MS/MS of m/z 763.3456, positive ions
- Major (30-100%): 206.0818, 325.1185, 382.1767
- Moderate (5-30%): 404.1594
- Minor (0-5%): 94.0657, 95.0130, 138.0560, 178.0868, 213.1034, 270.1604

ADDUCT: [2M+H]+
FORMULA: C21H23N3O4
SMILES: O=C(NC1CC1)c1cccc(NC(=O)C2CCCN(C(=O)c3ccco3)C2)c1
INSTRUMENT: Bruker timsTOF Pro 2
COLLISION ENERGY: stepped 20/40/60 eV
CCS: 267.3
